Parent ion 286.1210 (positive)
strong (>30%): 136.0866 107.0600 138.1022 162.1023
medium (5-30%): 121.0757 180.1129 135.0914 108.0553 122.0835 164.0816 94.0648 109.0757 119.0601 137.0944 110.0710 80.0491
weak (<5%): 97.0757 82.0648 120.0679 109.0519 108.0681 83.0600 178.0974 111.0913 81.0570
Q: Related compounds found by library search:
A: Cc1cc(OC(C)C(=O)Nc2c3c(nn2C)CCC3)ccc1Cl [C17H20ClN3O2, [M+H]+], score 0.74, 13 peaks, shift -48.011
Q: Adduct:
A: [M+H]+
Q: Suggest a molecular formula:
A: C12H19N3O3S
Q: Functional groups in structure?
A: amide; sulfone; pyrazole
Q: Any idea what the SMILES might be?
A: CC(C)S(=O)(=O)CC(=O)Nc1c2c(nn1C)CCC2
Q: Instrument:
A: Orbitrap ID-X
Q: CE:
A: 60% (normalized)
